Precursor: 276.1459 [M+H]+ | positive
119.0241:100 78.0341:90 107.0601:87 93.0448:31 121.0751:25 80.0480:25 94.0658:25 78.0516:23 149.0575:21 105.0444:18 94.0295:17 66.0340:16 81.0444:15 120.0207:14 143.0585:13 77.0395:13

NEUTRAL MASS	275.1382
CANDIDATE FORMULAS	C13H17N5O2 (+1.4 ppm), C8H18ClN9 (+4.6 ppm), C8H17F4N5O (+6.2 ppm), C12H21NO6 (+6.3 ppm); 11 CHNOPSFCl formulas within 10 ppm
FORMULA	C13H17N5O2
RDBE	8
GROUPS	amide; pyridine; morpholine
NAME	2-ethyl-2-methyl-4-{[1,2,3,4]tetrazolo[1,5-a]pyridine-6-carbonyl}morpholine
SMILES	CCC1(C)CN(C(=O)c2ccc3nnnn3c2)CCO1
INSTRUMENT	Bruker timsTOF Pro 2
COLLISION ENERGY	60 eV
CCS	169.3
